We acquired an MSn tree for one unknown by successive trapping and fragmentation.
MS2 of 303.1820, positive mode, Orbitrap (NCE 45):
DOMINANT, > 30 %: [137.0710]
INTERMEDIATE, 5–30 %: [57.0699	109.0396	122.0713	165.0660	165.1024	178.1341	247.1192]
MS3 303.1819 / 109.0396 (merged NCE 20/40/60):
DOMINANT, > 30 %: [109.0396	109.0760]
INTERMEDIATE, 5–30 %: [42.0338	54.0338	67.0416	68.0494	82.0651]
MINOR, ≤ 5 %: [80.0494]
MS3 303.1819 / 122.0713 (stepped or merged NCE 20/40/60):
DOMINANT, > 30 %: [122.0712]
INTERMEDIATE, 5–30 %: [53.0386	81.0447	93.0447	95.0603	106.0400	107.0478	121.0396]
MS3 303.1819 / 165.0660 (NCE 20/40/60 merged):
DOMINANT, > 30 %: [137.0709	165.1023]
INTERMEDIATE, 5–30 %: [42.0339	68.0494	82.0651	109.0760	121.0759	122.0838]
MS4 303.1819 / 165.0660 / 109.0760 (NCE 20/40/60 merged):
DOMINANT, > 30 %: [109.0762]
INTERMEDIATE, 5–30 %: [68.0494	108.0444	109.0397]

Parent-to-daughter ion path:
C16H23N4O2+, minus C11H18N2O gives C5H5N2O+
C16H23N4O2+, minus C10H15NO2 gives C6H8N3+
C16H23N4O2+, minus C8H14N2 gives C8H9N2O2+, minus C2O2 gives C6H9N2+
Precursor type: [M+H]+. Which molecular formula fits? C16H22N4O2. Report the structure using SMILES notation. COc1ccc(N(C)C(=O)c2cc(C(C)(C)C)nn2C)cn1.
